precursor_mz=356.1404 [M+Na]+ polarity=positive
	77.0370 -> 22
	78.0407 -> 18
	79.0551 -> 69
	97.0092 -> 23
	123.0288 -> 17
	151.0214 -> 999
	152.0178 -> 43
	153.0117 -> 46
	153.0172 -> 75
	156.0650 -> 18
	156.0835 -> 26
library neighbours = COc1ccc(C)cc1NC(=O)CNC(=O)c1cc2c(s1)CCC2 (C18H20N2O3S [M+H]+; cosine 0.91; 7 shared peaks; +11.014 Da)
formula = C17H23N3O2S
fragments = 152.0178 C7H6NOS+, 151.0214 C8H7OS+
smiles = CC(C)(C)c1nc(C(C)(C)NC(=O)c2cc3c(s2)CCC3)no1
instrument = Bruker timsTOF Pro 2
collision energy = 60 eV
ccs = 197.9
